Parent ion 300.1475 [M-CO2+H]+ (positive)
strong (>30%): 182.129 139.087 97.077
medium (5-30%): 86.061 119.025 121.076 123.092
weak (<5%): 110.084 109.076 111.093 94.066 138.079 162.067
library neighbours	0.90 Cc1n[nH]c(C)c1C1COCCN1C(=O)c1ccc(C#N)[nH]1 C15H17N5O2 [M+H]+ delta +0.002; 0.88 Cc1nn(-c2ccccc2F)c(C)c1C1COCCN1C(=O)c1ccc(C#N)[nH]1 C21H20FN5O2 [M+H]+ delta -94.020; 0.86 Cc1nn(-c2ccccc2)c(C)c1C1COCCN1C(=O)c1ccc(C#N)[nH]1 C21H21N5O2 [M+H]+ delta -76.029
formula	C13H21N5O4S
fragments	182.129 C9H16N3O+; 97.077 C5H9N2+; 86.061 C4H8NO+
smiles	Cn1cc(C(=O)N2CCN(S(=O)(=O)N3CCOCC3)CC2)cn1
instrument	Bruker timsTOF Pro 2
collision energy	40 eV
ccs	177.6
